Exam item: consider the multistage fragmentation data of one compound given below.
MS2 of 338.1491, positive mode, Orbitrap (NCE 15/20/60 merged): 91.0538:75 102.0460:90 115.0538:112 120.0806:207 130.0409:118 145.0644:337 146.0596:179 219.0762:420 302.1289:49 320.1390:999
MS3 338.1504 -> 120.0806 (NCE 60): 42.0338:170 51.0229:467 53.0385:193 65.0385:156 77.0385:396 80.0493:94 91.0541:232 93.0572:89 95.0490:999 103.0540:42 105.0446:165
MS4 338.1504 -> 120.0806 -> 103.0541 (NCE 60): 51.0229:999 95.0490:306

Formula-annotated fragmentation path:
C19H20N3O3+ -(C11H10N2O3)-> C8H10N+ -(H3N)-> C8H7+
Adduct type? [M+H]+. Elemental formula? C19H19N3O3. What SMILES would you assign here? COc1cccc(-c2cc(C(=O)Nc3cc(CO)ccc3C)[nH]n2)c1.
